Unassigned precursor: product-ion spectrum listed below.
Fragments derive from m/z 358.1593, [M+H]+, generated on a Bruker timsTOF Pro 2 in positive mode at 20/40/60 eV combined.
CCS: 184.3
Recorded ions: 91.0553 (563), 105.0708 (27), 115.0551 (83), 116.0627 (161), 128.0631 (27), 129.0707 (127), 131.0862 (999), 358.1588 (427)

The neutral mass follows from [M+H]+ as 358.1593 - 1.0073 = 357.1520 Da.
Of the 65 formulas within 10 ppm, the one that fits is C19H23N3O2S (+2.6 ppm, RDBE 10).
The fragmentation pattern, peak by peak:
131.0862 C10H11+, loss of C9H13N3O2S
129.0707 C10H9+, loss of C9H15N3O2S
116.0627 C9H8+, loss of C10H16N3O2S
115.0551 C9H7+, loss of C10H17N3O2S
91.0553 C7H7+, loss of C12H17N3O2S; benzyl/tropylium
These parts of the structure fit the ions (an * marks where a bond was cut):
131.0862 *Cc1ccccc1C1CC1
129.0707 *Cc1ccccc1C1CC1
116.0627 *c1ccccc1C1CC1
115.0551 *c1ccccc1C1CC1
In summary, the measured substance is O=S(=O)(c1cccnc1)N1CCN(Cc2ccccc2C2CC2)CC1, of composition C19H23N3O2S.
